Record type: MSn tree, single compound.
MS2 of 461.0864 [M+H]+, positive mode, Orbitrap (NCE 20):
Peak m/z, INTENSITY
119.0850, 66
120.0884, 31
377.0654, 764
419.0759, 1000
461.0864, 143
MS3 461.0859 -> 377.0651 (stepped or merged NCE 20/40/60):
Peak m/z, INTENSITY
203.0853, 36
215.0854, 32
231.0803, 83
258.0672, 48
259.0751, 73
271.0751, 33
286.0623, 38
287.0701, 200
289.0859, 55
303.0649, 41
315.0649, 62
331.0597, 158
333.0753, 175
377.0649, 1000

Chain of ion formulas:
C25H17O9+ -(C4H4O2)-> C21H13O7+
1. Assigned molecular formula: C25H16O9
2. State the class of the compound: Organoheterocyclic compounds > Benzopyrans > 1-benzopyrans
3. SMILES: CC(=O)Oc1ccc2c(c1)Oc1cc(OC(C)=O)ccc1C21OC(=O)c2ccc(C(=O)O)cc21
4. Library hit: 6-Carboxyfluorescein diacetate
